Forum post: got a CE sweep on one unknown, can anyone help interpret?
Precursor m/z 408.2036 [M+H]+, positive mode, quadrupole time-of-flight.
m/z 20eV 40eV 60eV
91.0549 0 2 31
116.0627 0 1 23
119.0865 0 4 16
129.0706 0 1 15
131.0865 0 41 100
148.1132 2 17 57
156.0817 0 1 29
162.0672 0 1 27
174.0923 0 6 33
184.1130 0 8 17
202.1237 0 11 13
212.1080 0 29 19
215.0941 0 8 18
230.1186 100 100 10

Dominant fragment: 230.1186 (C14H16NO2+) at low energy, 131.0865 (C10H11+) at high energy.
{"fragments": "230.1186 C14H16NO2+, 215.0941 C11H11N4O+, 212.1080 C14H14NO+, 202.1237 C13H16NO+, 184.1130 C13H14N+, 174.0923 C11H12NO+, 162.0672 C8H8N3O+, 156.0817 C11H10N+", "formula": "C22H25N5O3", "smiles": "Cc1cccc2c1CN(C(=O)CCC(=O)Nc1ccc3c(n1)n(C)c(=O)n3C)CC2"}
